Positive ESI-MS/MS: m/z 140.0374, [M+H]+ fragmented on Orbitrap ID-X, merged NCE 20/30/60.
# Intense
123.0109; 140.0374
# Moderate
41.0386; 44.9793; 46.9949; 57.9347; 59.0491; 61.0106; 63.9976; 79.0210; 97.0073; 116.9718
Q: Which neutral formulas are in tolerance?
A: C3H9NO3S (-1.4 ppm)
Q: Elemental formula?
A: C3H9NO3S
Q: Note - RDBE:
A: 0
Q: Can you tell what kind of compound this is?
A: Organosulfonic acids and derivatives
Q: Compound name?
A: 3-Amino-1-propanesulfonic acid
Q: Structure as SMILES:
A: NCCCS(=O)(=O)O
